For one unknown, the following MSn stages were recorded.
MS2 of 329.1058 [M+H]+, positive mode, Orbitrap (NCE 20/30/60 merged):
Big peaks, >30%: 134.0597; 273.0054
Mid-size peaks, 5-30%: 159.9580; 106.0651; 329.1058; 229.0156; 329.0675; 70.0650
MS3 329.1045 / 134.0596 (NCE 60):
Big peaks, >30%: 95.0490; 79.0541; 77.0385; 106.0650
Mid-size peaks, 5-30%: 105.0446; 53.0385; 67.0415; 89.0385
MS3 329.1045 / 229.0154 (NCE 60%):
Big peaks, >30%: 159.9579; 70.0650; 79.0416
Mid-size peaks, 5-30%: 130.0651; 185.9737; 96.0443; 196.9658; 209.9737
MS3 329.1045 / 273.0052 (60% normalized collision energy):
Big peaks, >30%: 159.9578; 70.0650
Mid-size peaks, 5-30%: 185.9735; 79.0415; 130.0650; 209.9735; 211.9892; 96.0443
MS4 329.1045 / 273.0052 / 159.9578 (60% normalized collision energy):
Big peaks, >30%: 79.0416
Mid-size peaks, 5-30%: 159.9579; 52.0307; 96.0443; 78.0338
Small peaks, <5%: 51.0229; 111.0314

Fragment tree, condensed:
C18H18ClN2O2+, minus C10H10ClNO gives C8H8NO+
1. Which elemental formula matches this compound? C18H17ClN2O2
2. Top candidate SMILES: c1cc(C(=O)N2CCCC(=O)c3cc(Cl)ccc32)c(C)cc1N
